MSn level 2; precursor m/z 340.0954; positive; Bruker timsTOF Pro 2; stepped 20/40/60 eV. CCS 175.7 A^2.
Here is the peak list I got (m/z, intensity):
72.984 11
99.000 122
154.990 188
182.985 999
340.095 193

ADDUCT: [M+H]+
NEUTRAL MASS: 339.0874
PRECURSOR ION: C16H19ClNO5+
FRAGMENTS: 182.985 C8H4ClO3+, 154.990 C7H4ClO2+, 99.000 C5H4Cl+
FORMULA: C16H18ClNO5
RDBE: 8
GROUPS: carboxylic acid, amide, benzene ring, piperidine, aryl chloride
SMILES: O=C(O)CCC1CCCN(C(=O)c2cc(Cl)c3c(c2)OCO3)C1
